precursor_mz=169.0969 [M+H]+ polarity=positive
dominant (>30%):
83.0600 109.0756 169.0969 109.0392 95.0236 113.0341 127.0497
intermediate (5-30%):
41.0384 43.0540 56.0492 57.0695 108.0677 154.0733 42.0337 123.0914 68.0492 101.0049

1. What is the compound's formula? C8H12N2O2
2. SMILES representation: Cc1ccn(C(C)CC(=O)O)n1
3. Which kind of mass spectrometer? Orbitrap ID-X
4. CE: 45% (normalized)
